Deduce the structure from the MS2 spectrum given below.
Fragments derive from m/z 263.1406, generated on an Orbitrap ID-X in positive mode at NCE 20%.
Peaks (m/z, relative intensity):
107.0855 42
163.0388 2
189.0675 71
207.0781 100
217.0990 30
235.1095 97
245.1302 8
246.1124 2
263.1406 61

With [M+H]+ as the ion type, we get M = 263.1406 - 1.0073 = 262.1333.
With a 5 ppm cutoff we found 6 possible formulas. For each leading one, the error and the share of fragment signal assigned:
C12H23O4P -0.3 ppm, 99%
C13H23ClO3 -0.9 ppm, 87%
C11H19FN2O4 +1.7 ppm, 63%
C7H18N8OS +3.4 ppm, 29%
The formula C12H23O4P best accounts for the observed fragments, at -0.3 ppm and RDBE 2.
Diagnostic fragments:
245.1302 C12H22O3P+, loss of water (H2O)
235.1095 C10H20O4P+, loss of ethylene (C2H4)
217.0990 C10H18O3P+, loss of ethanol (C2H6O)
207.0781 C8H16O4P+, loss of C4H8
189.0675 C8H14O3P+, loss of C4H10O
107.0855 C8H11+, loss of C4H13O4P
Output: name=Diethyl (2-cyclohexyl-2-oxoethyl)phosphonate; formula=C12H23O4P; smiles=CCOP(=O)(CC(=O)C1CCCCC1)OCC
